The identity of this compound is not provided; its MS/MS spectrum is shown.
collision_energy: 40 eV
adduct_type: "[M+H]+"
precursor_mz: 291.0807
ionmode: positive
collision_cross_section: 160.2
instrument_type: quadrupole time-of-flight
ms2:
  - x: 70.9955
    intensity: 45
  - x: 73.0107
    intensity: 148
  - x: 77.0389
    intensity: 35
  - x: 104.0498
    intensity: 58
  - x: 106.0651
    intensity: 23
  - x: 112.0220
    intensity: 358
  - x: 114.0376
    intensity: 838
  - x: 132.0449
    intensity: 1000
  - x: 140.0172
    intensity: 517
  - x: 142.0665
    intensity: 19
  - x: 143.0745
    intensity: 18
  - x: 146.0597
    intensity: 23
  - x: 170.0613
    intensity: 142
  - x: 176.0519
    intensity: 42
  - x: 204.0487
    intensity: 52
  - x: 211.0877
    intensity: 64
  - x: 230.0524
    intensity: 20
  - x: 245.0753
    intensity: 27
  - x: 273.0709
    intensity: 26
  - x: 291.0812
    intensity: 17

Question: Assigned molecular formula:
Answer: C14H14N2O3S
Question: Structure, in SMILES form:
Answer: Cc1nc(C)c(C(=O)Nc2cccc(CC(=O)O)c2)s1
